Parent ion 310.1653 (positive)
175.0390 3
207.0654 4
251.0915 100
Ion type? [M]+. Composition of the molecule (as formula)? C16H24NO5+. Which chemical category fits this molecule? Cinnamic acids and derivatives / Hydroxycinnamic acids and derivatives. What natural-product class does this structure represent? Shikimates and Phenylpropanoids / Phenylpropanoids (C6-C3) / Cinnamic acids and derivatives. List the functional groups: ester, phenol, methoxy, quaternary ammonium, benzene ring. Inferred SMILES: COc1cc(C=CC(=O)OCC[N+](C)(C)C)cc(OC)c1O. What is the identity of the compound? sinapine iodide. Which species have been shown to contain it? Arabidopsis thaliana, Brassica napus, among others. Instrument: Orbitrap ID-X. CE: 30% (normalized).
